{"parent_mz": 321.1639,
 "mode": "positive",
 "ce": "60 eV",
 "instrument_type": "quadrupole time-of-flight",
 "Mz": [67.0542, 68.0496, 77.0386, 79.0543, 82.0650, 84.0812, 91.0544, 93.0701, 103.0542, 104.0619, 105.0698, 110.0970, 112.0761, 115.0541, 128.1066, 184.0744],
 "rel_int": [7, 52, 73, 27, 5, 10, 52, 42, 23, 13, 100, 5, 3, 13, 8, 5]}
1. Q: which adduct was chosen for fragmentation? [M+H]+
2. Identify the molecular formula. C17H24N2O2S
3. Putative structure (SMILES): CSCc1cccc(CNC(=O)N2C3CCC2CC(O)C3)c1
4. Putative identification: 3-hydroxy-N-({3-[(methylsulfanyl)methyl]phenyl}methyl)-8-azabicyclo[3.2.1]octane-8-carboxamide
